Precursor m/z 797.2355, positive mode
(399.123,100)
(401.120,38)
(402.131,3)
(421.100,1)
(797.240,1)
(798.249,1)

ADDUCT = [2M+H]+
FORMULA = C20H19ClN4O3
INSTRUMENT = Bruker timsTOF Pro 2
COLLISION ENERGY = 20 eV
CCS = 271.3
